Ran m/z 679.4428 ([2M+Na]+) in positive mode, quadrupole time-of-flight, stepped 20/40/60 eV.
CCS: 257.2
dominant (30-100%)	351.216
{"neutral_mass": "328.2263", "formula": "C19H28N4O", "smiles": "CC12CC(CN1C(=O)NCC1CCN(Cc3ccncc3)CC1)C2"}
